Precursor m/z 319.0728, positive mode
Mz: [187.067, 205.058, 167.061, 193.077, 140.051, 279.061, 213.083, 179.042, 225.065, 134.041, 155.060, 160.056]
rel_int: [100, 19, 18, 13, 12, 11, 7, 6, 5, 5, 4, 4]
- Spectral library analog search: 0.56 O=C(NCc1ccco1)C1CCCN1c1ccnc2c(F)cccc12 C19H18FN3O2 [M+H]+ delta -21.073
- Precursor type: [M+H]+
- Formula: C13H13F3N2O2S
- What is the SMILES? N#Cc1ccc(C(F)(F)F)c(NCC2CCCS2(=O)=O)c1
- Instrument: Bruker timsTOF Pro 2
- Collision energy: 40 eV
- CCS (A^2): 167.1
